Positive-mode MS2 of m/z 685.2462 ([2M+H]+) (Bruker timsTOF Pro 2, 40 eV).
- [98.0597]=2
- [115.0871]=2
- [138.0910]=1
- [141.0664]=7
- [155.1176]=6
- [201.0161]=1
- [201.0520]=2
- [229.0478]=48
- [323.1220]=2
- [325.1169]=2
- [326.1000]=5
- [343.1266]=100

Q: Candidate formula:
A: C16H17F3N2O3
Q: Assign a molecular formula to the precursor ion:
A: C32H35F6N4O6+
Q: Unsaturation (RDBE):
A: 8
Q: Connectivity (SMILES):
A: C=CCOc1ccc(C(F)(F)F)cc1C(=O)NC1CCC(=O)NC1
